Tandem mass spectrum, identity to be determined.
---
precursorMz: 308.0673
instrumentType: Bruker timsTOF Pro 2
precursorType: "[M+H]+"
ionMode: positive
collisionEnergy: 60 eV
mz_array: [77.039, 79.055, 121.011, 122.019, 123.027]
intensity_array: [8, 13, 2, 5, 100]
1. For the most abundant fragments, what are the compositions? 123.027 C7H7S+
2. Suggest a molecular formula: C14H11F2N3OS
3. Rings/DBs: 10
4. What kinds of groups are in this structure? thioether, benzene ring, pyridine
5. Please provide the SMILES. O=c1n(Cc2ccc(SC(F)F)cc2)nc2ccccn12
